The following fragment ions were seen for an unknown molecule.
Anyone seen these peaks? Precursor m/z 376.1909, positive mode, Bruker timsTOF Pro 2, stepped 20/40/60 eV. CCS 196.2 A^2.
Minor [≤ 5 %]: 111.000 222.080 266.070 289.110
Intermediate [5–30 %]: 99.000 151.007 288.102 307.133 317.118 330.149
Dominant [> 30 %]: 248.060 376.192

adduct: [M+H]+
formula: C19H26ClN5O
groups: amide; secondary amine; benzene ring; pyrrolidine; aryl chloride
smiles: CCCN(C(=O)c1nc(C(C)C)n(-c2ccccc2Cl)n1)C1CCNC1
